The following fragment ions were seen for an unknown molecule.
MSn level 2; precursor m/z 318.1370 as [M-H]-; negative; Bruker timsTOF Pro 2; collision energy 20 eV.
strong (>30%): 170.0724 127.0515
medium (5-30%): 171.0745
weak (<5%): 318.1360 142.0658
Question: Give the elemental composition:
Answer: C15H18FN5O2
Question: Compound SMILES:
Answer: CC(=O)NCCNC(=O)Nc1ccnn1Cc1ccccc1F
